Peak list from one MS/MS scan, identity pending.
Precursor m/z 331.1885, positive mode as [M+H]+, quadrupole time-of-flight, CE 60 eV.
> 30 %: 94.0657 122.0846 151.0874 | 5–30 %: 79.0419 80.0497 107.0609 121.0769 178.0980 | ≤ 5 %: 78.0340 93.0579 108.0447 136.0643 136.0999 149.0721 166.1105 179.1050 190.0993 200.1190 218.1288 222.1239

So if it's [M+H]+, the molecule itself is 331.1885 - 1.0073 = 330.1812 Da.
A 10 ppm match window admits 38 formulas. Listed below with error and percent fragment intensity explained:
C13H23FN6O3 -1.0 ppm, 98%
C16H22N6O2 +2.4 ppm, 100%
C11H23ClN10 +5.0 ppm, 98%
Formula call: C16H22N6O2 | +2.4 ppm | RDBE 9
Annotated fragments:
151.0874 C8H11N2O+, loss of C8H12N4O
122.0846 C7H10N2+, loss of C9H13N4O2
121.0769 C7H9N2+, loss of C9H14N4O2
107.0609 C6H7N2+, loss of C10H16N4O2
80.0497 C5H6N+, loss of C11H17N5O2
Matched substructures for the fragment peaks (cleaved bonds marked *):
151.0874 *C(=O)c1ccnc(N(C)C)c1
122.0846 *c1ccnc(N(C)C)c1
121.0769 *c1ccnc(N(C)C)c1
80.0497 *c1ccnc(*)c1
Conclusion: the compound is COC1CN(C(=O)c2ccnc(N(C)C)c2)CC1c1cn(C)nn1, formula C16H22N6O2.
